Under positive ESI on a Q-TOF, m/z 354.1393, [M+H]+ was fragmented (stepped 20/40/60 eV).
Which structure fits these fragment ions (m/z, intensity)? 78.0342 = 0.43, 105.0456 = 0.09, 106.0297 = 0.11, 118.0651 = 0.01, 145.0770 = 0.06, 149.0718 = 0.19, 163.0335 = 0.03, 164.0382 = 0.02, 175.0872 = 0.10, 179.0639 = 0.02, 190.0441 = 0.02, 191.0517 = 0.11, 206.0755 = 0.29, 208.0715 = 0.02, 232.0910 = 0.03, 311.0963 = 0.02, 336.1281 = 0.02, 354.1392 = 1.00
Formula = C18H19N5OS
Groups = amide, aniline nitrogen, pyridine, piperazine, thiophene, pyrimidine
Smiles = CCc1cc2c(N3CCN(C(=O)c4ccccn4)CC3)ncnc2s1
